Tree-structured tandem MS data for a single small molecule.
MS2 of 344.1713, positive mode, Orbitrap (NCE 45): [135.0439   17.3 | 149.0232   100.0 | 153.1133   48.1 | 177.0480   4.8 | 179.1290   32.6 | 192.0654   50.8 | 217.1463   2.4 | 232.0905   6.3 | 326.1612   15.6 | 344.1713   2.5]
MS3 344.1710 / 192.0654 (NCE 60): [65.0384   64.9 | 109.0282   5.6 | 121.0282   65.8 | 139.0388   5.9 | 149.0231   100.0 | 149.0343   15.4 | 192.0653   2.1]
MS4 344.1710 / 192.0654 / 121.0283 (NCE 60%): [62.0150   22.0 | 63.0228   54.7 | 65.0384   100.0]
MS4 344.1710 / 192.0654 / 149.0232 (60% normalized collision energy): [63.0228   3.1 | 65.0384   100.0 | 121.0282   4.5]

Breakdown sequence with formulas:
C17H22N5O3+, minus C7H12N4 gives C10H10NO3+, minus C3H5NO gives C7H5O2+
C17H22N5O3+, minus C7H12N4 gives C10H10NO3+, minus C2H5N gives C8H5O3+
Q: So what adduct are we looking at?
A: [M+H]+
Q: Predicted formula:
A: C17H21N5O3
Q: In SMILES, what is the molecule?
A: CCNc1cc(NCCNC(=O)c2ccc3c(c2)OCO3)nc(C)n1
